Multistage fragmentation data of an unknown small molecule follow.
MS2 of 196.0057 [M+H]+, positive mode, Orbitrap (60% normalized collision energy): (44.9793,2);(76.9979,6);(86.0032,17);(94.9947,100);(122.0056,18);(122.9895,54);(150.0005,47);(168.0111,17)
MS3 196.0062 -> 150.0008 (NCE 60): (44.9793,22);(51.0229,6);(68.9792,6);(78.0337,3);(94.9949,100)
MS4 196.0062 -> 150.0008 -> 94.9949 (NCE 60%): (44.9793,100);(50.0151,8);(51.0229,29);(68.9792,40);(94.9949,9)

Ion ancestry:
C8H6NO3S+ -(CH2O2)-> C7H4NOS+ -(C2HNO)-> C5H3S+
1. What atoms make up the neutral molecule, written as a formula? C8H5NO3S
2. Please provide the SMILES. O=C(O)c1cc2ccsc2c(=O)[nH]1
